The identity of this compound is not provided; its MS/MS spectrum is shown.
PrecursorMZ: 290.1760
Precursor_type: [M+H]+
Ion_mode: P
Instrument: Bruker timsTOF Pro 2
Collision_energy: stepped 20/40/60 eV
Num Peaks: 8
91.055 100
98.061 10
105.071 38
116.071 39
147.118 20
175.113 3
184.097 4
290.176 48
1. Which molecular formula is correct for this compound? C17H23NO3
2. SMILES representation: CC(C)C(Cc1ccccc1)C(=O)N1CCC(C(=O)O)C1
